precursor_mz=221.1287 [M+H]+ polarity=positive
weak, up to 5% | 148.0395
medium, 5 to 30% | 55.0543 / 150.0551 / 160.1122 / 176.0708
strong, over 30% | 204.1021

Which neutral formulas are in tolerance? C12H16N2O2 (+1.1 ppm), C9H17FN2O3 (-4.1 ppm). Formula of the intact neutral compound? C12H16N2O2. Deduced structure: NC1CCN(c2ccc(C(=O)O)cc2)CC1. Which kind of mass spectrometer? Orbitrap ID-X. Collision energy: NCE 30.
